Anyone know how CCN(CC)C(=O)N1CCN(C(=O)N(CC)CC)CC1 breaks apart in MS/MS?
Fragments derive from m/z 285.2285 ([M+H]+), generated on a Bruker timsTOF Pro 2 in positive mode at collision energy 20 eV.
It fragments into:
Large (over 30%) at m/z 100.0764.
Medium (5 to 30%) at m/z 72.0447	212.1398	285.2288.
Ion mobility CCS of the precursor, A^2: 163.3
